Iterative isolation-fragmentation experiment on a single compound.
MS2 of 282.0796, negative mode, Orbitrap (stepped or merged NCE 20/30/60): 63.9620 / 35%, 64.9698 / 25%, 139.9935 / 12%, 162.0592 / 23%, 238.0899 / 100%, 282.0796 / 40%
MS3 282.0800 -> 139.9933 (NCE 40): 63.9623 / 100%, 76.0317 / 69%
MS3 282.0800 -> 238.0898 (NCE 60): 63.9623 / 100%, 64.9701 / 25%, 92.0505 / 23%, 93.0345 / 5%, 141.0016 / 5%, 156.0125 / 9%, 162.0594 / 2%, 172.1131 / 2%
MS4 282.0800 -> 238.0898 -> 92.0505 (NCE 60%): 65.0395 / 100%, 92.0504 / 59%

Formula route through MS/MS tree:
C13H16NO4S- -(C7H12NO2)-> C6H4O2S-
C13H16NO4S- -(CO2)-> C12H16NO2S-
- State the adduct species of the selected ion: [M-H]-
- What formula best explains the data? C13H17NO4S
- Class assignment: Benzenoids > Benzene and substituted derivatives > Benzenesulfonamides
- Which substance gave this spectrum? 4-(cyclohexylsulfamoyl)benzoic acid
- Deduced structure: O=C(O)c1ccc(S(=O)(=O)NC2CCCCC2)cc1
